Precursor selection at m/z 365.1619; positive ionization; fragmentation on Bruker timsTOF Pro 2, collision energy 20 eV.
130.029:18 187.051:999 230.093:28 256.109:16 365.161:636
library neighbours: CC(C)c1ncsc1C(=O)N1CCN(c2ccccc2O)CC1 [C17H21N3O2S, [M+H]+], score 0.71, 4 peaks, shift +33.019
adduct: [M+H]+
formula: C20H20N4O3
precursor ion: C20H21N4O3+
smiles: N1(c2ccccc2O)CCN(C(=O)c2ccccc2-c2nc(C)no2)CC1
name: 2-{4-[2-(3-methyl-1,2,4-oxadiazol-5-yl)benzoyl]piperazin-1-yl}phenol
